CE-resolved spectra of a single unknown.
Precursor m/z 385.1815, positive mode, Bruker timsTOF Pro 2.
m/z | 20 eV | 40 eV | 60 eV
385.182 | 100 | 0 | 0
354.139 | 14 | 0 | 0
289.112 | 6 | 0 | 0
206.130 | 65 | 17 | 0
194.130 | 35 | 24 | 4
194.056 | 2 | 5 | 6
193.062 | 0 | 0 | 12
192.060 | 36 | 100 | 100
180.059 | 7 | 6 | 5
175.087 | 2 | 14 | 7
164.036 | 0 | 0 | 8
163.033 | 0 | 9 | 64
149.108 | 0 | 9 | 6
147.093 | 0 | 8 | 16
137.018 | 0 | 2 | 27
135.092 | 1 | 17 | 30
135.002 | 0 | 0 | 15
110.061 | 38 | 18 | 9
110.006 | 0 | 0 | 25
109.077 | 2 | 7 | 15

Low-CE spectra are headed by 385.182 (C19H25N6OS+); high-CE spectra are headed by 192.060 (C9H10N3S+).
ADDUCT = [M+H]+
FRAGMENTS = 354.139 C18H20N5OS+; 206.130 C11H16N3O+; 194.130 C10H16N3O+; 192.060 C9H10N3S+; 175.087 C10H11N2O+; 163.033 C8H7N2S+; 147.093 C9H11N2+; 137.018 C6H5N2S+
FORMULA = C19H24N6OS
SMILES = CCc1nc(NCC2CC(=O)N(C)C2c2cnn(C)c2C)c2ccsc2n1
